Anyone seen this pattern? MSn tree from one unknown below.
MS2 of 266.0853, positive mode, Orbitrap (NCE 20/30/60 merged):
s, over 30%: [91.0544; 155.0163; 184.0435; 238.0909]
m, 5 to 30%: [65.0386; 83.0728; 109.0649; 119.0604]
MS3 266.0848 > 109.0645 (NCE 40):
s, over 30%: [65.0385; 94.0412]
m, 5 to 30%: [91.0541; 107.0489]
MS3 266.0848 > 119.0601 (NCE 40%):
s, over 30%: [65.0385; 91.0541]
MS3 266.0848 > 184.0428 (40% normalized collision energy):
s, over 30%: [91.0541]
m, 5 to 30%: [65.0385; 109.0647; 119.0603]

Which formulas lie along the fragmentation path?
C13H16NO3S+ -(C5H6O)-> C8H10NO2S+
ADDUCT	[M+H-H2O]+
FORMULA	C13H17NO4S
SMILES	c1cc(C)ccc1S(=O)(=O)N1CCCC(C(=O)O)C1
